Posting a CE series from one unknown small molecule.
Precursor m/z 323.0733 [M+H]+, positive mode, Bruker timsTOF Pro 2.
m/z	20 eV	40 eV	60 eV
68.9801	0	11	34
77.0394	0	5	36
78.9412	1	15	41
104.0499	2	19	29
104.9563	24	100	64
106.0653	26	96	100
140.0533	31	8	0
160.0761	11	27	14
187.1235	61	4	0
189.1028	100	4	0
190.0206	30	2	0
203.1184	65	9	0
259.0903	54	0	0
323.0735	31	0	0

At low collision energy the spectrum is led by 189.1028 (C11H13N2O+); at high energy, 106.0653 (C7H8N+) takes over.
- Give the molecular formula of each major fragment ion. 203.1184 C12H15N2O+; 190.0206 C6H9ClN3S+; 189.1028 C11H13N2O+; 187.1235 C12H15N2+; 160.0761 C10H10NO+; 106.0653 C7H8N+; 104.0499 C7H6N+; 77.0394 C6H5+
- Neutral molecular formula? C14H15ClN4OS
- Proposed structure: CN(Cc1nnsc1Cl)C1CCN(c2ccccc2)C1=O
